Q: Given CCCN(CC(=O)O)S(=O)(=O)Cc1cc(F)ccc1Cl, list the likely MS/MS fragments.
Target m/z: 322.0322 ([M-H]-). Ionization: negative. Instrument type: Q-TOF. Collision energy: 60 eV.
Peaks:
ProductMz & Relative intensity (%) \\
143.0064 & 100 \\
116.0716 & 98 \\
79.9566 & 15 \\
141.9982 & 12 \\
80.9645 & 7 \\
Ion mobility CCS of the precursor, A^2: 244.2
